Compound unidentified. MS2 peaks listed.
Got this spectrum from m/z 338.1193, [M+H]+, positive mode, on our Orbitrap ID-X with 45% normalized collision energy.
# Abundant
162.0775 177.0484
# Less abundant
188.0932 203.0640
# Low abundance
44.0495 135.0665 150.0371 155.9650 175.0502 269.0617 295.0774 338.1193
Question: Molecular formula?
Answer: C16H15N7S
Question: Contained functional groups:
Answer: aniline nitrogen; benzene ring; piperazine; imidazole; thiazole; pyrimidine
Question: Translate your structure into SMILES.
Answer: n1cnc2nc[nH]c2c1N1CCN(c2nc3ccccc3s2)CC1
